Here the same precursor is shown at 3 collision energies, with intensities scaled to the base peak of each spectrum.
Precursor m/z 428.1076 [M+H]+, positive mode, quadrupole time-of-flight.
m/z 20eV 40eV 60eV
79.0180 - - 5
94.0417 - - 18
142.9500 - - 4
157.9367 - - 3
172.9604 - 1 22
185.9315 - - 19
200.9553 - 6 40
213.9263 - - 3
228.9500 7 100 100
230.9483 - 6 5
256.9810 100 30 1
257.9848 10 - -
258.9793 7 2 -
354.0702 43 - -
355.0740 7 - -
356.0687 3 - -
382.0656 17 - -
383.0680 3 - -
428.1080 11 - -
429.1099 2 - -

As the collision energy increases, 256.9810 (C10H10BrO3+) gives way to 228.9500 (C8H6BrO3+) as the dominant ion.
Formula	C19H26BrNO5
Smiles	CCOC(=O)C1(NC(=O)c2cc(Br)c(OCC)c(OC)c2)CCCCC1
Name	ethyl 1-(3-bromo-4-ethoxy-5-methoxybenzamido)cyclohexane-1-carboxylate
